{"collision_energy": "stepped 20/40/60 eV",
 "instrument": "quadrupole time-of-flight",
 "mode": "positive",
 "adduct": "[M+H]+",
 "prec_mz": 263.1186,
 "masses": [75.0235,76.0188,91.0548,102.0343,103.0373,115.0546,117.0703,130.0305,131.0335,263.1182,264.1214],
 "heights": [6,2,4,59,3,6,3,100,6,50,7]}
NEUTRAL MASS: 262.1106
PRECURSOR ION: C17H15N2O+
FRAGMENTS: 130.0305 C8H4NO+; 115.0546 C9H7+; 102.0343 C7H4N+; 91.0548 C7H7+; 75.0235 C6H3+
FORMULA: C17H14N2O
RDBE: 12
GROUPS: amide, nitrile, benzene ring
SMILES: N#Cc1ccc(C(=O)N2CCc3ccccc3C2)cc1
